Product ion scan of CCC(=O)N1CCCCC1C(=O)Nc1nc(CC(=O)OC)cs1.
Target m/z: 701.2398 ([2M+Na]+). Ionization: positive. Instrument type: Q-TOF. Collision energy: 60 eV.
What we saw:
84.0794|0.03
140.1078|0.02
190.0827|0.06
190.0859|0.15
195.0191|0.02
306.0881|0.09
362.1145|1.00
